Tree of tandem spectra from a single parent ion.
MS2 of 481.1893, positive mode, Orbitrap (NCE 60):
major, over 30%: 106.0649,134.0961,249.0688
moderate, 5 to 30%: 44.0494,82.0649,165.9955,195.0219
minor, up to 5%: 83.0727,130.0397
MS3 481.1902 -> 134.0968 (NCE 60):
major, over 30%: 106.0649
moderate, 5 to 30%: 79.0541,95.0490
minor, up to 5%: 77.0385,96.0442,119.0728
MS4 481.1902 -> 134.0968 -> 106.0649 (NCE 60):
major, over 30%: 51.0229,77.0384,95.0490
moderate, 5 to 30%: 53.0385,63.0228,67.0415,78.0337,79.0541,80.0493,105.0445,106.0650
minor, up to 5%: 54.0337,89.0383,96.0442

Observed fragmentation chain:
C25H29N4O4S+ -(C16H17N3O4S)-> C9H12N+ -(C2H4)-> C7H8N+
Which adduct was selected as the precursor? [M+H]+
Neutral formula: C25H28N4O4S
Putative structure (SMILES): CC(NC(=O)C1CCN(S(=O)(=O)c2ccc(C#N)cc2)CC1)C(=O)N1CCCc2ccccc21
Name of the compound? 1-(4-CYANOBENZENESULFONYL)-N-[1-OXO-1-(1,2,3,4-TETRAHYDROQUINOLIN-1-YL)PROPAN-2-YL]PIPERIDINE-4-CARBOXAMIDE
